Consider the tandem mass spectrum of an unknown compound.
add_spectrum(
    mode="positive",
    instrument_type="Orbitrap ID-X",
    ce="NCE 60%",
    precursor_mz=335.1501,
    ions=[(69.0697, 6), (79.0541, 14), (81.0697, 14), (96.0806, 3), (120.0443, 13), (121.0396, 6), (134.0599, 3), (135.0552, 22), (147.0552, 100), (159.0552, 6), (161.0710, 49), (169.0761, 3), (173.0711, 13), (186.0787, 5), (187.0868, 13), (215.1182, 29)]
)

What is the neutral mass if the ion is [M+H]+? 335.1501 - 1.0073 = 334.1428 Da.
Formula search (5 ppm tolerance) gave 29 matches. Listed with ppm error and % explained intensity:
C19H18N4O2 -0.5 ppm, 100%
C16H19FN4O3 -3.9 ppm, 100%
C12H15FN10O +4.2 ppm, 100%
Candidate C19H18N4O2 preferred (-0.5 ppm, RDBE 13); candidates such as C16H19FN4O3 achieve the same coverage only with more heteroatom kinds.
Formulas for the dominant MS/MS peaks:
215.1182 C13H15N2O+, loss of C6H4N2O
161.0710 C9H9N2O+, loss of C10H10N2O
147.0552 C8H7N2O+, loss of C11H12N2O
135.0552 C7H7N2O+, loss of C12H12N2O
120.0443 C7H6NO+, loss of C12H13N3O
81.0697 C6H9+, loss of C13H10N4O2
79.0541 C6H7+, loss of C13H12N4O2
Observed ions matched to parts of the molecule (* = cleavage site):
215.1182 *CC1CCN(c2nc3ccccc3o2)CC1
135.0552 *COc1cc(C#N)ccn1
120.0443 *c1nc2ccccc2o1
These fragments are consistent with 2-{[1-(1,3-benzoxazol-2-yl)piperidin-4-yl]methoxy}pyridine-4-carbonitrile, C19H18N4O2 (N#Cc1ccnc(OCC2CCN(c3nc4ccccc4o3)CC2)c1).
